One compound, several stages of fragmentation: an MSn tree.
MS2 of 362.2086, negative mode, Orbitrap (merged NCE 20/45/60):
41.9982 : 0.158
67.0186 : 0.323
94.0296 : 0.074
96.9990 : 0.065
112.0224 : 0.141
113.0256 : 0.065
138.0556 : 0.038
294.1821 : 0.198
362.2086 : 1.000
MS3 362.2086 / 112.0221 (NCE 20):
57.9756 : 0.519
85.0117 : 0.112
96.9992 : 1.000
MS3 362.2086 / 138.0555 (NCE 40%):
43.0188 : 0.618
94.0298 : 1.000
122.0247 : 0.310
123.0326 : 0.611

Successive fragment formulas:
C19H28N3O4-, minus C12H20N2O2 gives C7H8NO2-
Adduct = [M-H]-
Formula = C19H29N3O4
Smiles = C(NC(=O)C(C)NC(=O)c1ccoc1)C1(N2CCOCC2)CCCCC1
